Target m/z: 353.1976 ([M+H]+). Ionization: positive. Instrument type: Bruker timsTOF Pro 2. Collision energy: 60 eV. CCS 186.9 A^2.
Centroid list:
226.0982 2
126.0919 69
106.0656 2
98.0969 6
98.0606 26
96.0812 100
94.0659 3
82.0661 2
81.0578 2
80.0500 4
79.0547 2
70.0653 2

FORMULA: C20H24N4O2
SMILES: O=C(CN1CCOCC12CC2)Nc1cc(C2CC2)nn1-c1ccccc1
NAME: N-(3-cyclopropyl-1-phenyl-1H-pyrazol-5-yl)-2-{7-oxa-4-azaspiro[2.5]octan-4-yl}acetamide
